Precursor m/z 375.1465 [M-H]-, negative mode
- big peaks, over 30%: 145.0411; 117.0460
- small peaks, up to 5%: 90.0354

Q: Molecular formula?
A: C21H20N4O3
Q: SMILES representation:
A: O=C(NCc1cccc(CN2CCCC2=O)c1)c1n[nH]c2ccccc2c1=O
Q: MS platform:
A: Bruker timsTOF Pro 2
Q: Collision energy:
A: 60 eV
Q: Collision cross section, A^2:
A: 189.9
